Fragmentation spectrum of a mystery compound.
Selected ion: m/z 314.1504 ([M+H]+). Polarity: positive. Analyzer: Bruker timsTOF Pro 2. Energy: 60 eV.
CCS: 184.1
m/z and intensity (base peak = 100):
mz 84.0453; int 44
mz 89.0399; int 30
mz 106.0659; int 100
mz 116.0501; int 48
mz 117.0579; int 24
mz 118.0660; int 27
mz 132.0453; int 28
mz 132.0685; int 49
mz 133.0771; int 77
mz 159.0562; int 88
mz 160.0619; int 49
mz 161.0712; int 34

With [M+H]+ as the ion type, we get M = 314.1504 - 1.0073 = 313.1431.
My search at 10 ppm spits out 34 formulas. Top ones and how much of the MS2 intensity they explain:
C10H19N9OS -0.7 ppm, 100%
C17H19N3O3 +1.5 ppm, 100%
C11H20N7O2P +4.8 ppm, 100%
Rather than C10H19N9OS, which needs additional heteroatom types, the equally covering C17H19N3O3 is selected (+1.5 ppm, RDBE 10).
Product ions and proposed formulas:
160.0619 C9H8N2O+, loss of C8H12NO2
159.0562 C9H7N2O+, loss of C8H13NO2
133.0771 C8H9N2+, loss of C9H11NO3
132.0685 C8H8N2+, loss of C9H12NO3
116.0501 C8H6N+, loss of C9H14N2O3
106.0659 C7H8N+, loss of C10H12N2O3
84.0453 C4H6NO+, loss of C13H14N2O2
Proposed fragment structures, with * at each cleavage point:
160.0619 *Nc1ccc(-c2cnco2)cc1
159.0562 *Nc1ccc(-c2cnco2)cc1
The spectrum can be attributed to N-[4-(1,3-oxazol-5-yl)phenyl]-5-oxo-1-(propan-2-yl)pyrrolidine-3-carboxamide, C17H19N3O3, CC(C)N1CC(C(=O)Nc2ccc(-c3cnco3)cc2)CC1=O.
